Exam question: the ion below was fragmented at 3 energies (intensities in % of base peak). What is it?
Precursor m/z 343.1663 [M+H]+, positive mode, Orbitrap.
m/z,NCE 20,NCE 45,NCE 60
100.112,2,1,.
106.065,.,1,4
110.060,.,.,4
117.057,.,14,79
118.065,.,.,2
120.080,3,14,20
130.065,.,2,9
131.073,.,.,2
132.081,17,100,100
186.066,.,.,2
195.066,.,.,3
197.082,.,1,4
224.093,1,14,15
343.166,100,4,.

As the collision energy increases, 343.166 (C20H19N6+) gives way to 132.081 (C9H10N+) as the dominant ion.
{"formula": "C20H18N6", "smiles": "c1ccc(-n2ncc3c(N4CCC(c5ccccn5)C4)ncnc32)cc1"}
